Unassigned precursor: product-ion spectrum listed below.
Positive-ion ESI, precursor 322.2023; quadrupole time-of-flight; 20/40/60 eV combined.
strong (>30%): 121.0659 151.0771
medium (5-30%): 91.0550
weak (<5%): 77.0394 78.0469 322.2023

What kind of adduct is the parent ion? [M+H]+. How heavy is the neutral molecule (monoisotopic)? 321.1940. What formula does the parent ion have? C18H28NO4+. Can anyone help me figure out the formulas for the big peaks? 151.0771 C9H11O2+, 121.0659 C8H9O+, 91.0550 C7H7+, 77.0394 C6H5+. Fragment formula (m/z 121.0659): C8H9O+. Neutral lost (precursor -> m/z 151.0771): C9H17NO2. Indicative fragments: 121.0659 = methoxybenzyl; 91.0550 = benzyl/tropylium; 77.0394 = phenyl. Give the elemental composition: C18H27NO4. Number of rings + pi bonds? 6. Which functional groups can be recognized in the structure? amide; methoxy; benzene ring. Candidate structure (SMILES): CCN(Cc1ccc(OC)cc1OC)C(=O)C1CCCOC1C.
